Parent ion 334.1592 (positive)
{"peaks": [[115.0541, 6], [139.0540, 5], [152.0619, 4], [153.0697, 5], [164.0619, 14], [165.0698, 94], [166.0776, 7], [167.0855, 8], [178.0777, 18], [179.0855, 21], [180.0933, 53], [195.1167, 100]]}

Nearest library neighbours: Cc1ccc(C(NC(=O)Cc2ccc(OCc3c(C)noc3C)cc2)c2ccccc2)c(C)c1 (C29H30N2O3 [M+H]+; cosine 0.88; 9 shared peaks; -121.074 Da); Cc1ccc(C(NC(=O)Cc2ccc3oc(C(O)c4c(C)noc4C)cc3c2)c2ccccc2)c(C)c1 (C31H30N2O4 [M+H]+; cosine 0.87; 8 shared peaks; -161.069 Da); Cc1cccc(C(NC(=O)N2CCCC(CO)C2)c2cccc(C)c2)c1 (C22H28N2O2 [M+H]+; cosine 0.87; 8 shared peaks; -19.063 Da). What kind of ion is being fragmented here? [M+H]+. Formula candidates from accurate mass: C12H18F3N7O (-1.7 ppm), C17H23N3O2S (+2.5 ppm), C22H20FNO (-2.9 ppm), C16H28ClNO2S (-3.0 ppm), C14H27ClF3NS (+4.3 ppm); 22 CHNOPSFCl formulas within 5 ppm. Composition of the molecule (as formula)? C22H20FNO. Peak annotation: 195.1167 C15H15+; 180.0933 C14H12+; 179.0855 C14H11+; 178.0777 C14H10+; 115.0541 C9H7+. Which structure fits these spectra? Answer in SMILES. Cc1ccc(C)c(C(NC(=O)c2ccc(F)cc2)c2ccccc2)c1. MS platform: Orbitrap ID-X, MSn scans merged into one pseudo-MS2. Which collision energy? merged NCE 15/20/40/60.
